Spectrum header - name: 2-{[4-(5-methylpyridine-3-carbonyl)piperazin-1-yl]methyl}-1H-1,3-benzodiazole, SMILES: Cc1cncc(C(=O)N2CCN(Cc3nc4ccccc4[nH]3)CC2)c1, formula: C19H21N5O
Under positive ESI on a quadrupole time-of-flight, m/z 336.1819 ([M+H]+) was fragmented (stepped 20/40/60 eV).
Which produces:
strong (>30%): 336.1821 120.0450 131.0611 218.1293 206.1295 92.0499
medium (5-30%): 163.0868 122.0605 189.1025 104.0501
weak (<5%): 65.0386 98.0843
CCS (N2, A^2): 182.7
